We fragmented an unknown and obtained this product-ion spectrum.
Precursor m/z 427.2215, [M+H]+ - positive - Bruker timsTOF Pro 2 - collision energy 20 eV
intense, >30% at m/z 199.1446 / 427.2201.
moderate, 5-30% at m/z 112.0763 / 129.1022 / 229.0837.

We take [M+H]+, so the intact neutral weighs 427.2215 - 1.0073 = 426.2142 Da.
109 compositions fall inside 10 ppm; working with C22H29F3N2O3 (+2.8 ppm; RDBE 8).
Working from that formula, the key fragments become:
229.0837 C12H12F3O+, loss of C10H18N2O2
199.1446 C10H19N2O2+, loss of C12H11F3O
129.1022 C6H13N2O+, loss of C16H17F3O2
112.0763 C6H10NO+, loss of C16H20F3NO2
Q: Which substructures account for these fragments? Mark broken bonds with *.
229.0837 *C1(c2cccc(C(F)(F)F)c2)CCOCC1
199.1446 *NC(=O)C1CCN(C(=O)C(C)C)CC1
129.1022 *NC(=O)C1CCN(*)CC1
The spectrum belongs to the C22H29F3N2O3 compound c1c(C(F)(F)F)cccc1C1(NC(=O)C2CCN(C(=O)C(C)C)CC2)CCOCC1.
